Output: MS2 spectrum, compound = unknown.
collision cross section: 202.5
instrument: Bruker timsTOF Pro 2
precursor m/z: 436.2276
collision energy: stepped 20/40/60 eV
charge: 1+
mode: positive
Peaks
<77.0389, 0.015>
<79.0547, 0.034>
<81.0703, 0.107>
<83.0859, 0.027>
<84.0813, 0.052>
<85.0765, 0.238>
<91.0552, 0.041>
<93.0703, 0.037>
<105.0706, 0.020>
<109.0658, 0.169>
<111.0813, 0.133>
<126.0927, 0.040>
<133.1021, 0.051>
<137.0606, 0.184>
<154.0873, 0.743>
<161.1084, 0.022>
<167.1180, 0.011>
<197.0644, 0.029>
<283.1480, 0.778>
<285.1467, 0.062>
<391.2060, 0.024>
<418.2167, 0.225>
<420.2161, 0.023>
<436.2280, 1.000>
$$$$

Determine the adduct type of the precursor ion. [M+H]+. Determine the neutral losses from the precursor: H2O (water) to 418.2167. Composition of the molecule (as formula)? C22H33N3O4S. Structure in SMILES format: CCC(C)c1ccc(S(=O)(=O)N2CCN(C(=O)CCC3(C)CCC(=O)N3)CC2)cc1.
